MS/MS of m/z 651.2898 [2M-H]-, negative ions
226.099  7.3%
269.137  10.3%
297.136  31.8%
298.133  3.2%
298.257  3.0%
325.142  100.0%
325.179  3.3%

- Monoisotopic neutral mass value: 326.1491
- Assigned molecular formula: C16H18N6O2
- MS2 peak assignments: 325.142 C16H17N6O2-; 226.099 C13H12N3O-
- Please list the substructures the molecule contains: tertiary amine; pyridine; piperidine; pyrimidine
- Suggested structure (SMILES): O=c1nc(C2CCCCN2Cc2cc(=O)n3ccccc3n2)[nH][nH]1
- Instrument: Bruker timsTOF Pro 2
- CE: 40 eV
- Collision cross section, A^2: 242.0
